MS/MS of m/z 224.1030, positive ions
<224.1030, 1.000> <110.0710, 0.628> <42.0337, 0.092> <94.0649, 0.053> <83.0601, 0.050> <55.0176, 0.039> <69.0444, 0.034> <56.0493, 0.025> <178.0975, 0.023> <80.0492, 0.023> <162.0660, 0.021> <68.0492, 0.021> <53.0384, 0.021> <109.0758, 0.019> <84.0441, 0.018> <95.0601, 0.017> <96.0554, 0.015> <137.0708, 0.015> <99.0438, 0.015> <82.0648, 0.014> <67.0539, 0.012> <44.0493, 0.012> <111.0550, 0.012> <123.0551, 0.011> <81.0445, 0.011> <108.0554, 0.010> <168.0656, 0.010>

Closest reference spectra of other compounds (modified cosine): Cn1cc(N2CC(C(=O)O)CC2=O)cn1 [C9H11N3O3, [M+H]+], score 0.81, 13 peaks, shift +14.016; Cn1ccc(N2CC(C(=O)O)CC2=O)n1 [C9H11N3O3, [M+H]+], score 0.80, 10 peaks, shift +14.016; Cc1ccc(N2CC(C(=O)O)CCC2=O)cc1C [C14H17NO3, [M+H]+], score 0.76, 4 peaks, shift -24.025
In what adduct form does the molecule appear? [M+H]+
Formulas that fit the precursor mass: C10H13N3O3 (+0.1 ppm), C8H15F2N3S (+1.1 ppm), C5H14ClN7O (+4.0 ppm), C7H14FN3O4 (-5.0 ppm)
Which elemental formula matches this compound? C10H13N3O3
Determine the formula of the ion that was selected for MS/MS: C10H14N3O3+
RDBE: 6
Candidate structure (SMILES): Cn1cc(N2CC(C(=O)O)CCC2=O)cn1
What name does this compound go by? 1-(1-methyl-1H-pyrazol-4-yl)-6-oxopiperidine-3-carboxylic acid
Instrument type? Orbitrap ID-X
Collision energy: stepped or merged NCE 20/45/60
